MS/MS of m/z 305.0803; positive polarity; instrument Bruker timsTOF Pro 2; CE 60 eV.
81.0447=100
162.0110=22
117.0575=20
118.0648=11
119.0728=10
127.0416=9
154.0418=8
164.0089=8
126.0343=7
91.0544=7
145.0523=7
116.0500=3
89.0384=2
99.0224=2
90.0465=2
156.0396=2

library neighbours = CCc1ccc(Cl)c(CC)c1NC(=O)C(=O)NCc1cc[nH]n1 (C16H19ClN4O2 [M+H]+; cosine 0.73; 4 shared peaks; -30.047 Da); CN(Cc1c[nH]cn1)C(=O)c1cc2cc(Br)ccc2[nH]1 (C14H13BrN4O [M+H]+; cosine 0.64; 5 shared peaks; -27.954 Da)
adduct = [M+H]+
candidate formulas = C7H12F4N6OS (+0.3 ppm), C14H13ClN4O2 (+1.1 ppm), C13H13N4O3P (+1.6 ppm), C8H18Cl2N4O4 (+8.3 ppm), C9H10F6N4O (-9.4 ppm); 70 CHNOPSFCl formulas within 10 ppm
formula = C14H13ClN4O2
precursor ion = C14H14ClN4O2+
fragments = 162.0110 C9H5ClN+; 154.0418 C8H9ClN+; 127.0416 C9H5N+; 126.0343 C9H4N+; 119.0728 C8H9N+; 118.0648 C8H8N+; 117.0575 C8H7N+; 81.0447 C4H5N2+
smiles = c12c(Cl)cccc1N(C(=O)C(=O)NCc1cc[nH]n1)CC2
